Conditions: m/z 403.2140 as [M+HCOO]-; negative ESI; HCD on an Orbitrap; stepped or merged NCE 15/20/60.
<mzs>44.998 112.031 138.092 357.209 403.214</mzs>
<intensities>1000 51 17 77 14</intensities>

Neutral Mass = 358.2169
Formula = C20H27FN4O
Fragments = 357.209 C20H26FN4O-; 112.031 C4H3FN3-
Smiles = c1c(F)ncnc1N1CCCC2(NC(=O)C3CC4CCCC43)CCCC12
